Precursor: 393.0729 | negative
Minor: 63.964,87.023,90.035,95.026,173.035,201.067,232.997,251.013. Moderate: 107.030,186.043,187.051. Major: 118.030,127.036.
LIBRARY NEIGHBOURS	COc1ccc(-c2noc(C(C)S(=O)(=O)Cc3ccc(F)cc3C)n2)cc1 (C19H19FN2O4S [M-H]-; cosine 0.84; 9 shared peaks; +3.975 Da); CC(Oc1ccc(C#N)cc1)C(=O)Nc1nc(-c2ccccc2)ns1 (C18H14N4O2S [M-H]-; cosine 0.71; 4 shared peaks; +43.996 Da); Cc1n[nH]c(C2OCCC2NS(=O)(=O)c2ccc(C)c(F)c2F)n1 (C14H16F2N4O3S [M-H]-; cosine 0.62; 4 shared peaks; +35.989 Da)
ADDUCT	[M-H]-
FORMULA	C18H16F2N2O4S
PRECURSOR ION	C18H15F2N2O4S-
FRAGMENTS	187.051 C10H7N2O2-, 127.036 C7H5F2-, 107.030 C7H4F-, 63.964 O2S-
SMILES	COc1ccc(-c2noc(C(C)S(=O)(=O)Cc3ccc(F)c(F)c3)n2)cc1
INSTRUMENT	Bruker timsTOF Pro 2
COLLISION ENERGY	60 eV
CCS	190.4
